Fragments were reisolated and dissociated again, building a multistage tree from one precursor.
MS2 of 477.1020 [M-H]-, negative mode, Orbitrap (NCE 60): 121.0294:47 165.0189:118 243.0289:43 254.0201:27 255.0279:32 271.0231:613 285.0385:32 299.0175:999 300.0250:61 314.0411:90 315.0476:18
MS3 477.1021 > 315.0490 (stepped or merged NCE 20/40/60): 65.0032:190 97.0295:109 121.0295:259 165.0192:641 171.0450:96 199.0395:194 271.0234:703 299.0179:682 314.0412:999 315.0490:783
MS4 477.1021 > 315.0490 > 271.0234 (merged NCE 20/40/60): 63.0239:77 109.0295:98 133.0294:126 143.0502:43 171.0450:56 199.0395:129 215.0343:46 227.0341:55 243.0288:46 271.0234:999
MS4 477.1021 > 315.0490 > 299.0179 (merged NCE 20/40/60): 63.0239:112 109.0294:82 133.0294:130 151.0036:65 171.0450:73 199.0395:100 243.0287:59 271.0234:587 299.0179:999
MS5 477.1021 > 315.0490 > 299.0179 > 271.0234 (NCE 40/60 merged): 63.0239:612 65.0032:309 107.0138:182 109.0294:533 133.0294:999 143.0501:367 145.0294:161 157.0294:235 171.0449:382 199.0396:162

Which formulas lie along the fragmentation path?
C22H21O12- -(C6H10O5)-> C16H11O7- -(C2H4O)-> C14H7O6-
C22H21O12- -(C6H10O5)-> C16H11O7- -(CH4)-> C15H7O7- -(CO)-> C14H7O6-
1. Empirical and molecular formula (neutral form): C22H22O12
2. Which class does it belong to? Flavonoids / Flavonoid glycosides
3. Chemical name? Rhamnetin 3-O-
4. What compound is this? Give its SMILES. COc1cc(O)c2c(=O)c(OC3OC(CO)C(O)C(O)C3O)c(-c3ccc(O)c(O)c3)oc2c1
5. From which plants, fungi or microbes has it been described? Oxytropis strobilacea, Oxytropis racemosa
